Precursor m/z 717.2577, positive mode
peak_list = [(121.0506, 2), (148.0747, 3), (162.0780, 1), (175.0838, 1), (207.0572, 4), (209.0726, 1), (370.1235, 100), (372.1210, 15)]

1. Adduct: [2M+Na]+
2. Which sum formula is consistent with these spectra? C14H25N3O3S2
3. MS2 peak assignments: 207.0572 C8H12N2NaOS+
4. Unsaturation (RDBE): 4
5. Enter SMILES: O=C(C1CSCN1S(=O)(=O)N1CCCCCC1)N1CCCC1
6. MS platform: Bruker timsTOF Pro 2
7. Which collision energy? 60 eV
8. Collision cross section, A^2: 262.4
